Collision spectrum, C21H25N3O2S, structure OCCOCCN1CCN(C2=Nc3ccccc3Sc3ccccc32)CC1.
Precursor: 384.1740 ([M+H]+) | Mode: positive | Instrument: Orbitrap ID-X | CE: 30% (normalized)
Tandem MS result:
# Small [≤ 5 %]
384.175
# Medium [5–30 %]
158.118; 221.108; 279.096
# Large [> 30 %]
253.080
